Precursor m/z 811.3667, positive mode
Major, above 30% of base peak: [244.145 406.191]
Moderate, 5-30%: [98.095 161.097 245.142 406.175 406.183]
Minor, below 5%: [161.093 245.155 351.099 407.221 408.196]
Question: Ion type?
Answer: [2M+H]+
Question: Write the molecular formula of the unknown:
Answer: C22H23N5O3
Question: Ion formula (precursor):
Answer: C44H47N10O6+
Question: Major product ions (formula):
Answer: 244.145 C14H18N3O+, 98.095 C6H12N+
Question: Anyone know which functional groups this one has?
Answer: amide; benzene ring; pyridine
Question: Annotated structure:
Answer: O=C(NCC(=O)N1CCCCCC1c1noc(-c2ccccc2)n1)c1cccnc1
Question: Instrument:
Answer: Bruker timsTOF Pro 2
Question: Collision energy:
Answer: 40 eV
Question: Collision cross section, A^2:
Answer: 282.8
